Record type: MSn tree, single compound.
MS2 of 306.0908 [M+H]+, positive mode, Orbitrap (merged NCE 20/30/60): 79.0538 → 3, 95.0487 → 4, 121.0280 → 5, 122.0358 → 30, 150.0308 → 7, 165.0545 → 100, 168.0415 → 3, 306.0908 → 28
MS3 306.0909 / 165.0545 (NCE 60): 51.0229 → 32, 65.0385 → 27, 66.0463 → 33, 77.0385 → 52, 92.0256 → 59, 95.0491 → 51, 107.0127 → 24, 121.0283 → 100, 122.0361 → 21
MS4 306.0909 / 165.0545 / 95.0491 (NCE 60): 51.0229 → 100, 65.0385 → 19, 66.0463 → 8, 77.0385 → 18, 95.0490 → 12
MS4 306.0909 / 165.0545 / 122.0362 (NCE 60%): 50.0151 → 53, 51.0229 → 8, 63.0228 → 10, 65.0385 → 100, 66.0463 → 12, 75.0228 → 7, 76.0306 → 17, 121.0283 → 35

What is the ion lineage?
C14H16N3O3S+, minus C5H7N3S gives C9H9O3+, minus C3H2O2 gives C6H7O+
C14H16N3O3S+, minus C5H7N3S gives C9H9O3+, minus C2H3O gives C7H6O2+
Q: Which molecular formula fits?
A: C14H15N3O3S
Q: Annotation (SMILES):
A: COc1cccc(C(=O)Nc2nnc(C3CC3)s2)c1OC
